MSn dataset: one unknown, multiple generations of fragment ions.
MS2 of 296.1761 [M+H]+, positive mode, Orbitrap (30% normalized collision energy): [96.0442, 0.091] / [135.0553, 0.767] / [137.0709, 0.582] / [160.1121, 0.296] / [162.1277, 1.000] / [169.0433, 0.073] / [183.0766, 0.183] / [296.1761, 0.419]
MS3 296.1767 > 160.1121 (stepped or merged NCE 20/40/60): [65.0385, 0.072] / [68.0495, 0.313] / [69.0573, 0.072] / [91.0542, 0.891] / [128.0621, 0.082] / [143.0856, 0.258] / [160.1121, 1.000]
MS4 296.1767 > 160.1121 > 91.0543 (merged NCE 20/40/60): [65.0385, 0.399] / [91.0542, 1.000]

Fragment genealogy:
C18H22N3O+ -(C7H8N2O)-> C11H14N+ -(C4H7N)-> C7H7+
{"formula": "C18H21N3O", "smiles": "c1(C(=O)N2CCC(Cc3ccccc3)C2)cnc(C)nc1C"}
